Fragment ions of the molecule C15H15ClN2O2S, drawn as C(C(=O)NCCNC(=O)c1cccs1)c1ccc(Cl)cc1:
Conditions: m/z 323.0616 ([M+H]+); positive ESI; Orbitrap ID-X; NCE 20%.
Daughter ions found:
#m/e	rel_int
44.050	0.04
87.055	0.07
110.990	0.33
153.048	0.34
154.032	0.93
171.059	0.62
195.068	1.00
196.052	0.32
305.051	0.10
323.062	0.27
